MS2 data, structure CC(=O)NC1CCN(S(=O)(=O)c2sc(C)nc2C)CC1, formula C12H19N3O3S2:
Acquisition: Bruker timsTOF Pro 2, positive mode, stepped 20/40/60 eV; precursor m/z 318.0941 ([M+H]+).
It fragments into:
70.9963/9%,
82.0663/5%,
84.0818/4%,
112.0225/13%,
113.0297/7%,
114.0382/11%,
154.0693/3%,
163.0544/42%,
175.9845/100%,
205.0109/34%,
205.0649/4%,
259.0580/48%,
276.0845/48%,
318.0947/90%
